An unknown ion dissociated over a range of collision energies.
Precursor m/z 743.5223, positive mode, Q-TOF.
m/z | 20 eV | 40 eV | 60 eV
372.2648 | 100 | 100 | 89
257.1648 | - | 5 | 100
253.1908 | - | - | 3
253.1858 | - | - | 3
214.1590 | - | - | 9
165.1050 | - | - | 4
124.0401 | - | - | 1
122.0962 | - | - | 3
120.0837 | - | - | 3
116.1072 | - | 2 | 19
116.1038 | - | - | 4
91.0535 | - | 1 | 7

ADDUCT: [2M+H]+
FORMULA: C22H33N3O2
SMILES: CN(C(=O)NC1CCC2CN(Cc3ccccc3)CC2C1)C1CCOCC1
